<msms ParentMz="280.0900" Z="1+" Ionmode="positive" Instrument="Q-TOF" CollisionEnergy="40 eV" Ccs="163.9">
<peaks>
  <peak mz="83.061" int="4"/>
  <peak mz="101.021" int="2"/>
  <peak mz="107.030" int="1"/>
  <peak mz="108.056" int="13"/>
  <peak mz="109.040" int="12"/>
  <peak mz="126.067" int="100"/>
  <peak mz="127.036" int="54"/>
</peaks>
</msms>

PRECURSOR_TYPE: [M+H]+. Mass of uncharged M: 279.0819. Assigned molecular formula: C13H11F2N3O2. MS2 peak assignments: 127.036 C7H5F2+, 83.061 C4H7N2+. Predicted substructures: amide; benzene ring; pyrimidine; aryl fluoride. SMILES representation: C(C(=O)Nc1cc(C)[nH]c(=O)n1)c1ccc(F)c(F)c1.
